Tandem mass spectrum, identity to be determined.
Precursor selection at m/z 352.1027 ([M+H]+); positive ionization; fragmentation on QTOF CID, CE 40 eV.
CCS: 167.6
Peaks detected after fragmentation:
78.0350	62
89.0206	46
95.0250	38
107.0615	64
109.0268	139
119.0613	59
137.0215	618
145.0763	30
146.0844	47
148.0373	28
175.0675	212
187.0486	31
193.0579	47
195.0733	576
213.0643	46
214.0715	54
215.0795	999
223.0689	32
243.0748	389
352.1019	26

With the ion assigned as [M+H]+, the free molecule has mass 352.1027 - 1.0073 = 351.0954.
Got 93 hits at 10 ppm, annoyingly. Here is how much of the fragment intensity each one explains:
C12H13F4N5O3 -0.1 ppm, 100%
C11H14N9O3P -0.9 ppm, 100%
C12H14ClN9O2 -1.4 ppm, 100%
C15H12F3N5O2 +3.2 ppm, 100%
Peak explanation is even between C15H12F3N5O2 and C12H13F4N5O3. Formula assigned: C15H12F3N5O2 (+3.2 ppm, RDBE 11).
Product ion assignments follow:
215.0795 C10H10F3N2+, loss of C5H3N3O2
195.0733 C10H9F2N2+, loss of C5H4FN3O2
193.0579 C7H8F3N2O+, loss of C8H5N3O
109.0268 C4H4F3+, loss of C11H9N5O2
89.0206 C4H3F2+, loss of C11H10FN5O2
Matched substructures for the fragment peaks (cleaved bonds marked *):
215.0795 *C1(C(F)(F)F)CCN(c2ccccn2)C1
The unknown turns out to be 2-{3-[3-(1,3-oxazol-4-yl)-1,2,4-oxadiazol-5-yl]-3-(trifluoromethyl)pyrrolidin-1-yl}pyridine; its formula is C15H12F3N5O2 and its SMILES is FC(F)(F)C1(c2nc(-c3cocn3)no2)CCN(c2ccccn2)C1.
Heads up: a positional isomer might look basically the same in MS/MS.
